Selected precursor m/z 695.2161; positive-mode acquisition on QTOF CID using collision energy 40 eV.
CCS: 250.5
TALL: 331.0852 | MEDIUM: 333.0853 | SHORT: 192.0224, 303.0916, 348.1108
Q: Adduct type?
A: [2M+H]+
Q: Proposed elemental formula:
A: C17H18ClN3O3
Q: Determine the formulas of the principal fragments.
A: 331.0852 C17H16ClN2O3+; 192.0224 C10H7ClNO+
Q: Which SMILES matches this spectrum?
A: CN(C(=O)c1ccc(CN)o1)C1CCN(c2ccccc2Cl)C1=O
